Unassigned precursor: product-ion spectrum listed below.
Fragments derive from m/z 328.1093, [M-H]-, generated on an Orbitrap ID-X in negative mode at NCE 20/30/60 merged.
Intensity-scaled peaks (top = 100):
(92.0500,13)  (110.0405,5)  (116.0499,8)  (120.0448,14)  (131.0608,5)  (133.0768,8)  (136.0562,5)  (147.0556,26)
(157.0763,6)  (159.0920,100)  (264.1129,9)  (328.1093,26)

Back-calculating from [M-H]-, 328.1093 + 1.0073 yields a neutral mass of 329.1166 Da.
With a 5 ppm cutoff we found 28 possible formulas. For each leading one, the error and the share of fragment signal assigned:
C11H17FN7O2P +0.1 ppm, 100%
C12H17ClFN7O -0.4 ppm, 100%
C10H13F2N9O2 +1.7 ppm, 100%
C17H16FN3O3 -3.0 ppm, 100%
C15H15F4N3O +4.4 ppm, 96%
Fragment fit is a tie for C17H16FN3O3 and C10H13F2N9O2. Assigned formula C17H16FN3O3 (-3.0 ppm, RDBE 11).
The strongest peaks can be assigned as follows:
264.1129 C16H14N3O-, loss of CHFO2
159.0920 C10H11N2-, loss of C7H4FNO3
147.0556 C8H7N2O-, loss of C9H8FNO2
133.0768 C8H9N2-, loss of C9H6FNO3
92.0500 C6H6N-, loss of C11H9FN2O3
Bond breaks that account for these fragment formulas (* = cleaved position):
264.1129 *c1ccccc1N1CCN(C(=O)c2cccnc2*)CC1
159.0920 *c1ccccc1N1CCN(*)CC1
With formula C17H16FN3O3, the structure that explains the spectrum is O=C(O)c1ncccc1C(=O)N1CCN(c2ccccc2F)CC1.
